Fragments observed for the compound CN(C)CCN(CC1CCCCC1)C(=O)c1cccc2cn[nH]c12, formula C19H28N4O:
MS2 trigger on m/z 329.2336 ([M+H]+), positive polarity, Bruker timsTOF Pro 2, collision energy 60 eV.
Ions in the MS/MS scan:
ions <- data.frame(mass = c(90.035, 117.046, 144.057, 188.083),
  relInt = c(18.2, 39.2, 100.0, 12.5),
  annotation = c(NA, "C7H5N2+", "C8H6N3+", "C10H10N3O+"))
